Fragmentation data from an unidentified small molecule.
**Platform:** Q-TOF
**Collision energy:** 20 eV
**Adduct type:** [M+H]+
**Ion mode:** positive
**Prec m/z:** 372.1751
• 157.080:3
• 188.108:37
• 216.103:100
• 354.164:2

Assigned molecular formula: C20H25N3O2S. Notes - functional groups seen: amide, lactam, benzene ring, thiazole. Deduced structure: CC(C)(C)c1cnc(NC(=O)C(c2ccccc2)N2CCCCC2=O)s1. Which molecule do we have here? N-(5-tert-butyl-1,3-thiazol-2-yl)-2-(2-oxopiperidin-1-yl)-2-phenylacetamide.
